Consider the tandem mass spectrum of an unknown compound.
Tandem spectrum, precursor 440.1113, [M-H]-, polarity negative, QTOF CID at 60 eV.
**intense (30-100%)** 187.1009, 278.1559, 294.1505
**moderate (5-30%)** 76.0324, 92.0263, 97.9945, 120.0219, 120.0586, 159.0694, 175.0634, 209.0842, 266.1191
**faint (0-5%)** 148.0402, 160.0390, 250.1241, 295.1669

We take [M-H]-, so the intact neutral weighs 440.1113 + 1.0073 = 441.1186 Da.
formula_candidates=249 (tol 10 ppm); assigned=C22H23N3O3S2; error=+1.1 ppm; rdbe=13
Subformula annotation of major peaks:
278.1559 C19H20NO-, loss of C3H2N2O2S2
187.1009 C12H13NO-, loss of C10H9N2O2S2
159.0694 C10H9NO-, loss of C12H13N2O2S2
97.9945 C3H2N2S-, loss of C19H20NO3S
76.0324 C6H4-, loss of C16H18N3O3S2
Candidate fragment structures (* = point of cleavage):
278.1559 *c1ccc(C(=O)N(Cc2ccccc2)CC2CCC2)cc1
187.1009 *c1ccc(C(=O)N(*)CC2CCC2)cc1
97.9945 *Nc1nccs1
76.0324 *c1ccccc1
Structure: O=C(c1ccc(S(=O)(=O)Nc2nccs2)cc1)N(Cc1ccccc1)CC1CCC1 (C22H23N3O3S2).
